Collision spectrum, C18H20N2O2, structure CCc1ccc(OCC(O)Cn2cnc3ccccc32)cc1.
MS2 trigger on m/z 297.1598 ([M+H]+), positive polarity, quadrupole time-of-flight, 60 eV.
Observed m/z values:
# above 30% of base peak
131.0610
# 5-30%
77.0387,79.0544,92.0498,104.0500,105.0702,119.0609,159.0925
CCS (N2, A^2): 173.8
